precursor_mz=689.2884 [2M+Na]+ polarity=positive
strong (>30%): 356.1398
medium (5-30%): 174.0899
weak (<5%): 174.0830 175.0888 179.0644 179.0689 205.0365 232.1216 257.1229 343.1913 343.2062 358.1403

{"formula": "C17H23N3O2S", "groups": "methoxy; urea; benzene ring; thiazole", "smiles": "CCC(NC(=O)NCCc1ccccc1OC)c1nc(C)cs1", "instrument": "Bruker timsTOF Pro 2", "collision_energy": "60 eV", "ccs": "255.8"}
